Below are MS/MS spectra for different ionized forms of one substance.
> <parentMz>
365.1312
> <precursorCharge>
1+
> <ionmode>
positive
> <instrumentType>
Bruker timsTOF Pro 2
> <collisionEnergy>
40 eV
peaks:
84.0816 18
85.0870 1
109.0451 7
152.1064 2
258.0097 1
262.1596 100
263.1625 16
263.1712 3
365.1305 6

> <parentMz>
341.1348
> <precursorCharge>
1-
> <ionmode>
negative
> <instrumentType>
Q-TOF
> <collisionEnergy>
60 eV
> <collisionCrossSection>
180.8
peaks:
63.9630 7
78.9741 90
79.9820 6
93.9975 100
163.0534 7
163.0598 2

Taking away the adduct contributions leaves 342.1420 from 365.1312 as [M+Na]+, 342.1421 from 341.1348 as [M-H]-.
formula: C16H23FN2O3S
fragments: from the [M+Na]+ precursor, 262.1596 C16H21FNO+, 109.0451 C7H6F+, 84.0816 C5H10N+
smiles: CC(CC(=O)N1CCCC1CS(N)(=O)=O)Cc1cccc(F)c1
